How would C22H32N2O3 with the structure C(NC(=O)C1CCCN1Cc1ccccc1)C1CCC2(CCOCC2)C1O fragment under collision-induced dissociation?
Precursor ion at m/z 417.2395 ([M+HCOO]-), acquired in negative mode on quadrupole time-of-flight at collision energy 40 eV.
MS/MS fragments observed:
91.055(0.07); 203.119(0.29); 226.145(0.26); 238.145(0.23); 279.171(0.58); 371.234(1.00)
Ion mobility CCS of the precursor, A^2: 202.1
